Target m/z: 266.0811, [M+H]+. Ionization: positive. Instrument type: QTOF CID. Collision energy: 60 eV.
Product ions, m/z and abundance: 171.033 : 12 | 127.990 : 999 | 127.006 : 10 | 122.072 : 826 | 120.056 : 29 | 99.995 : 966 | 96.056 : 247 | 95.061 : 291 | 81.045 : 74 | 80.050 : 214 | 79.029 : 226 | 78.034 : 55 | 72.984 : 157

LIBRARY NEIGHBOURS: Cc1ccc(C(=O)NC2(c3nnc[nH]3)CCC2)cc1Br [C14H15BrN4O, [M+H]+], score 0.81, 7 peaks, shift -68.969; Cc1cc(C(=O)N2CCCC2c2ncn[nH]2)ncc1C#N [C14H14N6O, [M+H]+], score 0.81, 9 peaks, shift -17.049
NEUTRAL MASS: 265.0730
CANDIDATE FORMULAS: C11H12ClN5O (+3.0 ppm), C13H12FNO4 (-4.6 ppm), C11H11F4NO2 (+4.6 ppm), C7H16N5O2PS (-9.1 ppm), C8H16ClN5OS (-9.8 ppm); 27 CHNOPSFCl formulas within 10 ppm
FORMULA: C11H12ClN5O
RDBE: 8
SMILES: O=C(NCCNc1ncccn1)c1cc(Cl)c[nH]1
